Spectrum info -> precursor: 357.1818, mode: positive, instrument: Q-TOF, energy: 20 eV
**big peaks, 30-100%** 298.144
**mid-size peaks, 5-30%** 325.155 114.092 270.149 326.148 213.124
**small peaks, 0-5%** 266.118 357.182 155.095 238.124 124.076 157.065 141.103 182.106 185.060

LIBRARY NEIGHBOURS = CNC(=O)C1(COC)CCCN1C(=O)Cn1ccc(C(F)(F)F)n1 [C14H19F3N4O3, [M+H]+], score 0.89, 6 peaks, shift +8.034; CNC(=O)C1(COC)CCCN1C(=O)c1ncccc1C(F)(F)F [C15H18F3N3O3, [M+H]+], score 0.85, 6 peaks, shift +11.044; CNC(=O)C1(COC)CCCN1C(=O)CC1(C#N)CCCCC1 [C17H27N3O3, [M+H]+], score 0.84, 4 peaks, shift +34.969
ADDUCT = [M+H]+
NEUTRAL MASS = 356.1736
CANDIDATE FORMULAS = C20H24N2O4 (+2.6 ppm), C13H21FN8O3 (+6.9 ppm), C25H24O2 (-8.7 ppm); 57 CHNOPSFCl formulas within 10 ppm
FORMULA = C20H24N2O4
NEUTRAL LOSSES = CH4O (methanol) to 325.155; C3H5NO2 (a serine residue) to 270.149
SMILES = CNC(=O)C1(COC)CCCN1C(=O)COc1cccc2ccccc12
